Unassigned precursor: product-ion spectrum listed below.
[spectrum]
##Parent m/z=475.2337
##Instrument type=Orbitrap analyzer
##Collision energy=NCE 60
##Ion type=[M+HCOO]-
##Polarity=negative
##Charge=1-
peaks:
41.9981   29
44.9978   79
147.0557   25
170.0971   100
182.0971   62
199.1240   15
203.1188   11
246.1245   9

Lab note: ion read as [M+HCOO]-, so M = 475.2337 - 44.9982 = 430.2355 Da.
Elemental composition C26H30N4O2 (-3.2 ppm, RDBE 14), picked from 49 formulas within 5 ppm.
Breaking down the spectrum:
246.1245 C13H16N3O2-, loss of C14H15NO2
203.1188 C12H15N2O-, loss of C15H16N2O3
199.1240 C13H15N2-, loss of C14H16N2O4
182.0971 C13H12N-, loss of C14H19N3O4
170.0971 C12H12N-, loss of C15H19N3O4
147.0557 C8H7N2O-, loss of C19H24N2O3
41.9981 CNO-, loss of C26H31N3O3; cyanate
Identified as NC(=O)C1CCCN(c2ccc(C(=O)N3CCC(c4cc5ccccc5[nH]4)CC3)cc2)C1 (molecular formula C26H30N4O2).
